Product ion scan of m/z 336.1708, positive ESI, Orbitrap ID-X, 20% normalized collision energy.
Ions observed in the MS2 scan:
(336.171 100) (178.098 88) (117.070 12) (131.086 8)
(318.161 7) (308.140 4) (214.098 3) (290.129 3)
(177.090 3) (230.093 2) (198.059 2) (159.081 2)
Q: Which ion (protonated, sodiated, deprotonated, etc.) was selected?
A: [M+H]+
Q: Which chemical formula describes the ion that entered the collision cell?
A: C20H22N3O2+
Q: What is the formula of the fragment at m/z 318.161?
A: C20H20N3O+
Q: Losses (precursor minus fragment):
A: H2O (water) to 318.161; C2H4 (ethylene) to 308.140
Q: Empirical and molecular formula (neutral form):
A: C20H21N3O2
Q: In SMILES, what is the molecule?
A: O=C1NCCN1c1cccc(NC(=O)C2(c3ccccc3)CCC2)c1
